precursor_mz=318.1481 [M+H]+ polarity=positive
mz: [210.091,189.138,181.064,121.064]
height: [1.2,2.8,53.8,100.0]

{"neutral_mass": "317.1416", "formula": "C21H19NO2", "fragments": "181.064 C13H9O+, 121.064 C8H9O+", "diagnostic_ions": "121.064 = methoxybenzyl", "smiles": "COc1ccc(CNC(=O)c2ccccc2-c2ccccc2)cc1", "instrument": "Orbitrap ID-X", "collision_energy": "20% (normalized)"}
